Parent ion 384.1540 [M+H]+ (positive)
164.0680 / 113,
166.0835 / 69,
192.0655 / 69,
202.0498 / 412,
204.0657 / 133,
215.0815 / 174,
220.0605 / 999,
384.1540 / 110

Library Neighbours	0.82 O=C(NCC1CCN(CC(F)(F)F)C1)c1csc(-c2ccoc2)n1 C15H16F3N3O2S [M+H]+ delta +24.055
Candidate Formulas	C9H22F4N7O3P (+2.4 ppm), C18H20F3N3O3 (+2.7 ppm), C14H19F2N9S (+3.9 ppm), C10H24F3N5O5S (+4.4 ppm); 54 CHNOPSFCl formulas within 5 ppm
Formula	C18H20F3N3O3
Smiles	o1cnc(C(=O)NCC2CCN(CC(F)(F)F)C2)c1-c1ccc(OC)cc1
Instrument	Orbitrap ID-X
Collision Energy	NCE 30%
